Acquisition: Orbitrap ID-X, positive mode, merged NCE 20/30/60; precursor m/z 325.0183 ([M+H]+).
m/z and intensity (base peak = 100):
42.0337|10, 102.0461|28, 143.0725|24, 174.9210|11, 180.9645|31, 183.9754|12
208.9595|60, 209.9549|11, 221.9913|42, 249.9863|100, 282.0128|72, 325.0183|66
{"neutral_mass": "324.0110", "formula": "C13H13BrN2O3", "rdbe": "8", "class": "Pyrimidines and pyrimidine derivatives", "smiles": "COC(=O)C1=C(C)NC(=O)NC1c1ccc(Br)cc1"}
